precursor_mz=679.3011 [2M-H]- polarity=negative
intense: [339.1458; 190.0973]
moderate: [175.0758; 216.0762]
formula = C18H20N4O3
precursor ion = C36H39N8O6-
fragments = 339.1458 C18H19N4O3-; 216.0762 C11H10N3O2-; 190.0973 C10H12N3O-
smiles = c1cc(OC)ccc1NC(=O)Cc1c(C)nc2c(c1C)c(=O)[nH]n2C
instrument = Bruker timsTOF Pro 2
collision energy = stepped 20/40/60 eV
ccs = 261.1
